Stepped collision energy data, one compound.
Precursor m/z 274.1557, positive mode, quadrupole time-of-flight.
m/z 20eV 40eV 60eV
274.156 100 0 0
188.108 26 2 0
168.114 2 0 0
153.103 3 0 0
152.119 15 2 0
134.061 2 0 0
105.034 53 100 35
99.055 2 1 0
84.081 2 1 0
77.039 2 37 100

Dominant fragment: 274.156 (C15H20N3O2+) at low energy, 77.039 (C6H5+) at high energy.
- Ion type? [M+H]+
- Identify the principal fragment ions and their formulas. 188.108 C12H14NO+, 152.119 C8H14N3+, 105.034 C7H5O+, 77.039 C6H5+
- Top-ranked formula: C15H19N3O2
- What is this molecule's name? 1-(1-benzoylpiperidin-3-yl)imidazolidin-2-one
- 2D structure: O=C(c1ccccc1)N1CCCC(N2CCNC2=O)C1
